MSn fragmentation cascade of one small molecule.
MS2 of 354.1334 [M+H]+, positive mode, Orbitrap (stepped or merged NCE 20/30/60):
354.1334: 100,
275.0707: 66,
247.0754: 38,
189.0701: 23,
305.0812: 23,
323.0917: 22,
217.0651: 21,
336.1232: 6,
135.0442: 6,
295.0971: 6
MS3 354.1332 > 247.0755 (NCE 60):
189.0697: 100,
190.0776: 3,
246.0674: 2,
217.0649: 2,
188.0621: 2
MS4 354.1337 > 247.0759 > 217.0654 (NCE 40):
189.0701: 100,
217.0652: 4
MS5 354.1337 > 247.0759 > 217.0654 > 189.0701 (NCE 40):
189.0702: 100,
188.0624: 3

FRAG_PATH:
C20H20NO5+ -(C3H9NO3)-> C17H11O2+ -(CH2O)-> C16H9O+ -(CO)-> C15H9+
Formula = C20H19NO5
Class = Benzophenanthridine alkaloids / Hexahydrobenzophenanthridine alkaloids
Np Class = Alkaloids > Tyrosine alkaloids > Isoquinoline alkaloids
Name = Chelidonine
Smiles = CN1Cc2c(ccc3c2OCO3)C2C(O)Cc3cc4c(cc3C21)OCO4
